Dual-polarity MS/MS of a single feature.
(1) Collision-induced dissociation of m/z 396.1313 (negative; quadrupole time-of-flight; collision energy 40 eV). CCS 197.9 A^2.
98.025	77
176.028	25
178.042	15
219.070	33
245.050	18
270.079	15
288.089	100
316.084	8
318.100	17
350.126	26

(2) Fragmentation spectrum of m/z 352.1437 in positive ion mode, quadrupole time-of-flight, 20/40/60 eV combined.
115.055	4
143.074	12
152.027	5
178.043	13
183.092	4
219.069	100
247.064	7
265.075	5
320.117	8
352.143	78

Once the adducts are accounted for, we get 351.1331 from 396.1313 as [M+HCOO]-, 351.1364 from 352.1437 as [M+H]+.
formula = C17H22ClN3O3
fragments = from the [M+H]+ precursor, 320.117 C16H19ClN3O2+, 247.064 C13H12ClN2O+, 219.069 C12H12ClN2+, 183.092 C12H11N2+
smiles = COCC(CO)NC(=O)Cc1c(C)nn(-c2ccc(Cl)cc2)c1C
